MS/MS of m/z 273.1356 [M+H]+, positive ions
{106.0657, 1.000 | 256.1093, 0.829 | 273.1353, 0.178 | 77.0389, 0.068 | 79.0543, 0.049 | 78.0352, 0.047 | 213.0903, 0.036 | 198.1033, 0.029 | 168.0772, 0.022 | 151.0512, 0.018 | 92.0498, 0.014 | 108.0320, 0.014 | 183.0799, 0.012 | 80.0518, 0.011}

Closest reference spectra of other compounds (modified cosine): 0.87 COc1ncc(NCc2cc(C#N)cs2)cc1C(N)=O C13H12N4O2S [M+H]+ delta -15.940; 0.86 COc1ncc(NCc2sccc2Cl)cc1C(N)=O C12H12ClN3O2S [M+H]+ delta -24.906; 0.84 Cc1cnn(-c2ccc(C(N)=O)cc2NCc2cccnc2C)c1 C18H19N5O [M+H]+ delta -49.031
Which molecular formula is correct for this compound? C14H16N4O2
Which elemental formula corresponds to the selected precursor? C14H17N4O2+
Neutral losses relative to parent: H3N (ammonia) to 256.1093
Q: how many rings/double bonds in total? 9
Structure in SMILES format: COc1ncc(NCc2cccnc2C)cc1C(N)=O
Compound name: 2-methoxy-5-{[(2-methylpyridin-3-yl)methyl]amino}pyridine-3-carboxamide
Instrument: Bruker timsTOF Pro 2
CE: stepped 20/40/60 eV
CCS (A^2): 162.0
